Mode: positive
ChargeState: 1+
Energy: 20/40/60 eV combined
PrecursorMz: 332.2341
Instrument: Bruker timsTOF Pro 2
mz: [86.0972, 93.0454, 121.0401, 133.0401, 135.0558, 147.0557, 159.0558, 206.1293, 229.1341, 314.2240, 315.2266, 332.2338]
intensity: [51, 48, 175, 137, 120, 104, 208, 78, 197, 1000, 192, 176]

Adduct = [M+H]+
Formula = C19H29N3O2
Smiles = C1CCCCN1C(=O)c1cccnc1NCC1(O)CCCCCC1
